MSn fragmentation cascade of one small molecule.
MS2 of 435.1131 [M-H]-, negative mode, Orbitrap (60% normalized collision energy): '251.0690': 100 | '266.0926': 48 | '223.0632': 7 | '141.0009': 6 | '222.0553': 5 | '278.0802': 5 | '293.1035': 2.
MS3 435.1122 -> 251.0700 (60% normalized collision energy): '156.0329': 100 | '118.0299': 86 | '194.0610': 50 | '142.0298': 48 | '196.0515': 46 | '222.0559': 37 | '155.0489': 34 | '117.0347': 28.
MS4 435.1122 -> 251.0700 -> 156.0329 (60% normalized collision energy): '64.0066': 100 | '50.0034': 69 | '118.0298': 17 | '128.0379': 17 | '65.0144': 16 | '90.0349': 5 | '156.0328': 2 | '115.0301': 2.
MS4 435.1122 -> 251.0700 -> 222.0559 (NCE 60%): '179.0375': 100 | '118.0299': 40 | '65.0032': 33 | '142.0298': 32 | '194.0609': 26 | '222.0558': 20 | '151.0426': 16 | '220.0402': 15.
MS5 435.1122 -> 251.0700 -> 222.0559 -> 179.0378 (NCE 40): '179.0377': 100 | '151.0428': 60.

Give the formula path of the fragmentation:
C22H19N4O4S- -(C8H10NO2S)-> C14H9N3O2- -(C5H5NO)-> C9H4N2O-
C22H19N4O4S- -(C8H10NO2S)-> C14H9N3O2- -(HN2)-> C14H8NO2- -(C2H3O)-> C12H5NO-
1. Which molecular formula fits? C22H20N4O4S
2. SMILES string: C1Cc2nc3cc(-c4ccc(OC)cc4)[nH]n3c(=O)c2CN1S(=O)(=O)c1ccccc1
3. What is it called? 2-(4-methoxyphenyl)-7-(phenylsulfonyl)-5,6,7,8-tetrahydropyrazolo[1,5-a]pyrido[4,3-d]pyrimidin-9(1H)-one
